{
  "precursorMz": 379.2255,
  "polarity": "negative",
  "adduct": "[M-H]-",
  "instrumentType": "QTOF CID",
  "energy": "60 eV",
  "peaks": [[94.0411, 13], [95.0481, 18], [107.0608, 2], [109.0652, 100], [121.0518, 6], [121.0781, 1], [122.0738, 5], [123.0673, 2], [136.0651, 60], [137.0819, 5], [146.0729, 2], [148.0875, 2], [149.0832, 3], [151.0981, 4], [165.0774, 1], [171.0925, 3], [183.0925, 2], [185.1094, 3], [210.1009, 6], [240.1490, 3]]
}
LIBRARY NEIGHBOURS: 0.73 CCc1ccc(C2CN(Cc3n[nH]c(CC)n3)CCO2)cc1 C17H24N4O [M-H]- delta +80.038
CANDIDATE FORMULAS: C21H28N6O (+0.8 ppm), C17H33FN2O6 (+1.3 ppm), C20H32N2O5 (+4.4 ppm), C22H33FO4 (-9.2 ppm); 39 CHNOPSFCl formulas within 10 ppm
FORMULA: C21H28N6O
PRECURSOR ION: C21H27N6O-
FRAGMENTS: 240.1490 C15H18N3-, 151.0981 C7H11N4-, 137.0819 C6H9N4-, 122.0738 C6H8N3-, 121.0518 C5H5N4-, 94.0411 C4H4N3-
GROUPS: tertiary amine, benzene ring, morpholine, pyrazole
SMILES: CCc1nc(CN2CCOCC2c2c(C)nn(Cc3ccccc3)c2C)n[nH]1
